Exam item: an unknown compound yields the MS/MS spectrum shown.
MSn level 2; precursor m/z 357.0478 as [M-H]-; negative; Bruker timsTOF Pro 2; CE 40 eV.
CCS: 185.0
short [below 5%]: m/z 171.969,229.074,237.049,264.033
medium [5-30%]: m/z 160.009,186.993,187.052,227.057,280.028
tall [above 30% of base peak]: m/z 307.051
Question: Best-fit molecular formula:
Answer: C13H12F2N4O4S
Question: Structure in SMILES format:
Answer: CS(=O)(=O)c1nnc(NC(=O)c2ccc(OC3CC3(F)F)cc2)[nH]1
